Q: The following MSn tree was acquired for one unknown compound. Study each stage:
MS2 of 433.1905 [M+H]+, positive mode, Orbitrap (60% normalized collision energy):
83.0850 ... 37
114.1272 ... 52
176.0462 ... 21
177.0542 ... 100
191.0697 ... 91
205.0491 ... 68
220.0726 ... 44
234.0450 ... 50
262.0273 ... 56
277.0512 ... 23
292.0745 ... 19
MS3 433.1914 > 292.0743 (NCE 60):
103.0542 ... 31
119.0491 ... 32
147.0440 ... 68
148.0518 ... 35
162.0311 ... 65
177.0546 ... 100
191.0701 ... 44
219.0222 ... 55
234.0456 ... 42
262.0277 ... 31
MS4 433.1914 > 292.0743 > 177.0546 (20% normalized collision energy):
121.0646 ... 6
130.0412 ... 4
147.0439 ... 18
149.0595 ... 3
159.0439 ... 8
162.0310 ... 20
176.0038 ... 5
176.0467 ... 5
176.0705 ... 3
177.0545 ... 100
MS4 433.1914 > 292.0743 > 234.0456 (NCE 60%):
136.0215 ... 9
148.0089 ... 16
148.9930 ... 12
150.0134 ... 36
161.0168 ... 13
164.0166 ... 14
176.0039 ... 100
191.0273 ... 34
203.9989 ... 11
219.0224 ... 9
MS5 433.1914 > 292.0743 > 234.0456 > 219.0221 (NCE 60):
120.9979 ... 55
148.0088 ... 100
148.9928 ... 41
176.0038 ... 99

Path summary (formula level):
C21H29N4O4S+ -(C8H15NO)-> C13H14N3O3S+ -(C3H5N3S)-> C10H9O3+
{"formula": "C21H28N4O4S", "smiles": "COc1ccc(C(c2sc3ncnn3c2O)N(C)C2CCCCC2)c(OC)c1OC"}
